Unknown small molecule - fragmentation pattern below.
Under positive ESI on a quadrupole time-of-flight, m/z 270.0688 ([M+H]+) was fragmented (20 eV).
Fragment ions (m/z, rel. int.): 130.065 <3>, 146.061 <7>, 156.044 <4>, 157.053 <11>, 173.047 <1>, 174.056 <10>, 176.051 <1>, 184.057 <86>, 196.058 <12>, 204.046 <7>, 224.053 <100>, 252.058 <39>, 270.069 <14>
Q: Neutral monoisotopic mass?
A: 269.0612
Q: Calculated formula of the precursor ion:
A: C11H10F2N3O3+
Q: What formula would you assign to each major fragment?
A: 252.058 C11H8F2N3O2+
Q: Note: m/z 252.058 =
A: C11H8F2N3O2+
Q: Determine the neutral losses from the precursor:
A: H2O (water) to 252.058
Q: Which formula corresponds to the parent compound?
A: C11H9F2N3O3
Q: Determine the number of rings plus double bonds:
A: 8
Q: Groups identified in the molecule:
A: carboxylic acid, benzene ring
Q: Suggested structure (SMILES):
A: Cc1c(C(=O)O)nnn1-c1ccc(OC(F)F)cc1
